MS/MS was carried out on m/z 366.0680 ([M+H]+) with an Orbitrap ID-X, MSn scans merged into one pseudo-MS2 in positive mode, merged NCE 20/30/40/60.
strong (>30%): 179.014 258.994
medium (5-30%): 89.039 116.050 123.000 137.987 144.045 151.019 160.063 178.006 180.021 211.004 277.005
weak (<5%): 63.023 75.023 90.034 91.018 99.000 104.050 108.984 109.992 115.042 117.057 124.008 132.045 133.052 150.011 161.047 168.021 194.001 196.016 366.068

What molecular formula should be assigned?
C16H16ClN3O3S
Can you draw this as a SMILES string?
Cc1ccccc1N1C(=O)c2cc(S(N)(=O)=O)c(Cl)cc2NC1C
Name:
BIDD:GT0410
